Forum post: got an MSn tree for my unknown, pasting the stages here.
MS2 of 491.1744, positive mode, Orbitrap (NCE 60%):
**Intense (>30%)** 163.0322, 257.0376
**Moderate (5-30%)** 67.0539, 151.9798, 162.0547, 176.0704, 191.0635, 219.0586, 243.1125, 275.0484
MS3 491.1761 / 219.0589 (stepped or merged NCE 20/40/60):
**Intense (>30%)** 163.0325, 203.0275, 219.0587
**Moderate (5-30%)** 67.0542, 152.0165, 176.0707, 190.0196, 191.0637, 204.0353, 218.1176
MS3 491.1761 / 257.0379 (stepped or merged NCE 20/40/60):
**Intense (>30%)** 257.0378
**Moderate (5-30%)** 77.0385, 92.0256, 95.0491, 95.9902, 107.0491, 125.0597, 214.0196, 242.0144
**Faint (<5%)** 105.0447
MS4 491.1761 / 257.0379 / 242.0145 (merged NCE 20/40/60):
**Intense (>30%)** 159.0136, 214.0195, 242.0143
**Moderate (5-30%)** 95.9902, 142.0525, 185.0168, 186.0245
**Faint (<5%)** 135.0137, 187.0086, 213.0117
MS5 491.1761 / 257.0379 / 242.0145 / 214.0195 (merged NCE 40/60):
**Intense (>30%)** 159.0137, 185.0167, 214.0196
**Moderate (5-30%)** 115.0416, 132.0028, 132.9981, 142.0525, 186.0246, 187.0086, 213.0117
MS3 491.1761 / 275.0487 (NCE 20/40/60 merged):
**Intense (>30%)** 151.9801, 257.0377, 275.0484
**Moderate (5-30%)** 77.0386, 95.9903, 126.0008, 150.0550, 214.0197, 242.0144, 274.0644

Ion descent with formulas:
C26H27N4O4S+, minus C15H16N2O3 gives C11H11N2OS+
C26H27N4O4S+, minus C13H18N2O2 gives C13H9N2O2S+, minus CH3 gives C12H6N2O2S+, minus CO gives C11H6N2OS+
Adduct: [M+H]+
Formula: C26H26N4O4S
Smiles: n1c(N2CCCC(C(=O)Nc3cccc(OC)c3)C2)n(-c2cccc(OC)c2)c(=O)c2sccc12
Name: N-(3-METHOXYPHENYL)-1-[3-(3-METHOXYPHENYL)-4-OXO-3H,4H-THIENO[3,2-D]PYRIMIDIN-2-YL]PIPERIDINE-3-CARBOXAMIDE
